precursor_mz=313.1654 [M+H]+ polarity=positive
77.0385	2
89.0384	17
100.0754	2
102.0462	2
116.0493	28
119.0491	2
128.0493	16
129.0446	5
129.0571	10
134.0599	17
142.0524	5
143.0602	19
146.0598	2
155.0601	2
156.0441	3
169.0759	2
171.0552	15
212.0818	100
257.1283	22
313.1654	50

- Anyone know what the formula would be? C17H20N4O2
- Annotate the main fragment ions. 212.0818 C12H10N3O+, 129.0571 C9H7N+, 128.0493 C9H6N+, 116.0493 C8H6N+
- Count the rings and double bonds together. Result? 10
- Structure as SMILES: n1nc(C)oc1-c1ccc2ccn(CC(=O)N(CC)CC)c2c1
- Which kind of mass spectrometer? Orbitrap ID-X, MSn scans merged into one pseudo-MS2
- Energy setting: NCE 20/40/45/60 merged
